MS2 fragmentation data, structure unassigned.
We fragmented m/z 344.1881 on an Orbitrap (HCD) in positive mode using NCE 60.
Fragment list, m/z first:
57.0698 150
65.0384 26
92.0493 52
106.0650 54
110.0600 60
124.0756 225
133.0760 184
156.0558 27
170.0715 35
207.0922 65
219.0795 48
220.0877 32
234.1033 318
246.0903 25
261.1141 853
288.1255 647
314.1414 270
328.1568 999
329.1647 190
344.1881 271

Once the [M+H]+ adduct is accounted for, M = 344.1881 - 1.0073 = 343.1808 Da.
Note: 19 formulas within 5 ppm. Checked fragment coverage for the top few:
C11H30N5O3PS +0.4 ppm, 83%
C21H21N5 +3.3 ppm, 93%
C13H22F5N5 +3.7 ppm, 83%
C17H26FNO5 +3.9 ppm, 83%
We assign C21H21N5, which fits the MS/MS peaks best (+3.3 ppm; RDBE = 14).
Breaking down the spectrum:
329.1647 C20H19N5+, loss of a methyl radical (CH3)
328.1568 C20H18N5+, loss of CH4
314.1414 C19H16N5+, loss of C2H6
288.1255 C17H14N5+, loss of butene (C4H8)
234.1033 C15H12N3+, loss of C6H10N2
Portions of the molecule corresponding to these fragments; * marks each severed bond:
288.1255 *c1nc(-c2ccc3nccnc3c2)c(-c2cccc(C)n2)[nH]1
Correct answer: Cc1cccc(-c2[nH]c(C(C)(C)C)nc2-c2ccc3nccnc3c2)n1 with formula C21H21N5
